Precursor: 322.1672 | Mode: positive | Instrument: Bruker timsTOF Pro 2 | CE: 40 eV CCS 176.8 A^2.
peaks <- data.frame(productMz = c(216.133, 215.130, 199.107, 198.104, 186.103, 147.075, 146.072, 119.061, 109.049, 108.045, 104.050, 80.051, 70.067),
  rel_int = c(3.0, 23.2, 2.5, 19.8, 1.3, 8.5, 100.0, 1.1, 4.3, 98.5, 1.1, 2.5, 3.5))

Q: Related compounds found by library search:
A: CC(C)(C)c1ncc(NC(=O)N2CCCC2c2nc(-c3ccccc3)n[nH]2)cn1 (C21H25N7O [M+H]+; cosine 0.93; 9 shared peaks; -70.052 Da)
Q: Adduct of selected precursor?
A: [M+H]+
Q: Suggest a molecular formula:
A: C18H19N5O
Q: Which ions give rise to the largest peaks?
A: 215.130 C12H15N4+, 146.072 C8H8N3+, 108.045 C6H6NO+
Q: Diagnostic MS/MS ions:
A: 70.067 = pyrrolinium (proline/pyrrolidine immonium)
Q: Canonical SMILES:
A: Cc1[nH]ccc1C(=O)N1CCCC1c1nc(-c2ccccc2)n[nH]1
